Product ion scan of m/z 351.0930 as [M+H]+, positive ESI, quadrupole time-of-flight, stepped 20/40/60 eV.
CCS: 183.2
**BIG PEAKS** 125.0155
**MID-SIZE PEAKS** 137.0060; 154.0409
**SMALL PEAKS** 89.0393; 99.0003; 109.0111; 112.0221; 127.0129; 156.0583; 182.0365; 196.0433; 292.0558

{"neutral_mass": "350.0856", "precursor_ion": "C17H20ClN2O2S+", "fragments": "182.0365 C9H9ClNO+; 154.0409 C8H9ClN+; 137.0060 C7H5OS+; 125.0155 C7H6Cl+; 89.0393 C7H5+", "diagnostic_ions": "125.0155 = chlorobenzyl", "formula": "C17H19ClN2O2S", "rdbe": "9", "groups": "amide, benzene ring, thiophene, aryl chloride", "smiles": "CC(=O)NC(CC(=O)N(C)Cc1cccc(Cl)c1)c1cccs1"}
